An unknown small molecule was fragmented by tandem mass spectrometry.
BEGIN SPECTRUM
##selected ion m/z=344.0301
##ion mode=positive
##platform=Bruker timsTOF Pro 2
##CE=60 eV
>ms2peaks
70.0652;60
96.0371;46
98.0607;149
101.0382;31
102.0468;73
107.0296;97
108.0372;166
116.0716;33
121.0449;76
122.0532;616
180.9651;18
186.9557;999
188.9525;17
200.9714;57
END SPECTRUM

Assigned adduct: [M+H]+. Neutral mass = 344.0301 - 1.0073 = 343.0228 Da.
Elemental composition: C14H15BrFNO3, +2.6 ppm, RDBE 7.
Identify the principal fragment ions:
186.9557 C7H5BrF+, loss of C7H11NO3
122.0532 C8H7F+, loss of C6H9BrNO3
108.0372 C7H5F+, loss of C7H11BrNO3
107.0296 C7H4F+, loss of C7H12BrNO3
98.0607 C5H8NO+, loss of C9H8BrFO2
Give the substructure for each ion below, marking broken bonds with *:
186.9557 *Cc1ccc(Br)cc1F
122.0532 *CCc1ccc(*)cc1F
108.0372 *Cc1ccc(*)cc1F
107.0296 *Cc1ccc(*)cc1F
Conclusion: 1-[3-(4-bromo-2-fluorophenyl)propanoyl]pyrrolidine-3-carboxylic acid, C14H15BrFNO3, O=C(O)C1CCN(C(=O)CCc2ccc(Br)cc2F)C1.
